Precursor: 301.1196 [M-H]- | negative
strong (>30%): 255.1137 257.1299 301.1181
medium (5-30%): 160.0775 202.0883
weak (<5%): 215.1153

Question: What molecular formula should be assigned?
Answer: C16H18N2O4
Question: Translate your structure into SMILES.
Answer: CC(=O)N1CCc2cc(C(=O)N(CC(=O)O)C3CC3)ccc21
Question: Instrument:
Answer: Bruker timsTOF Pro 2
Question: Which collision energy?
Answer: 20 eV
Question: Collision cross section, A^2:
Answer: 185.2
